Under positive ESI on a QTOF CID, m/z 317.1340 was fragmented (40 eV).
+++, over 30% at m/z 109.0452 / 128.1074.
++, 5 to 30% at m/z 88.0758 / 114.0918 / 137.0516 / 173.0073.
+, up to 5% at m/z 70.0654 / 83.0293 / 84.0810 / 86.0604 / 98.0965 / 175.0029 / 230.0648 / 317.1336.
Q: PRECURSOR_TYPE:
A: [M+H]+
Q: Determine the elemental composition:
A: C14H21FN2O3S
Q: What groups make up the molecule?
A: tertiary amine; sulfonamide; benzene ring; morpholine; aryl fluoride
Q: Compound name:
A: 3-fluoro-4-methyl-N-[2-(morpholin-4-yl)propyl]benzene-1-sulfonamide
Q: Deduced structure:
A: Cc1ccc(S(=O)(=O)NCC(C)N2CCOCC2)cc1F
